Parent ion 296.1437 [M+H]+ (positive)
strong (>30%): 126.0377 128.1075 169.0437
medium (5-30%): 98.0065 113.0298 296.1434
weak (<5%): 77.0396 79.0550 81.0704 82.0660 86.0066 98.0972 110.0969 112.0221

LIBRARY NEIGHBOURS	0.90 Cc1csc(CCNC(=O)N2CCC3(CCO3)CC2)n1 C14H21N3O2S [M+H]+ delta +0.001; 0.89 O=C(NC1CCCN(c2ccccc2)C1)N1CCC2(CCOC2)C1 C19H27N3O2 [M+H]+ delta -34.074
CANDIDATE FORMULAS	C9H16F3N7O (-1.4 ppm), C19H18FNO (-2.8 ppm), C14H21N3O2S (+3.3 ppm), C9H19F2N7S (-9.0 ppm); 23 CHNOPSFCl formulas within 10 ppm
FORMULA	C14H21N3O2S
FRAGMENTS	169.0437 C7H9N2OS+, 128.1075 C7H14NO+, 126.0377 C6H8NS+
SMILES	CC(CNC(=O)N1CCC2(CCO2)CC1)c1nccs1
INSTRUMENT	Bruker timsTOF Pro 2
COLLISION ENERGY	20/40/60 eV combined
CCS	170.9
